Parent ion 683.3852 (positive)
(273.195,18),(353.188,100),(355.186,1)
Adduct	[2M+Na]+
Formula	C16H30N2O3S
Instrument	Bruker timsTOF Pro 2
Collision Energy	40 eV
Ccs	261.4
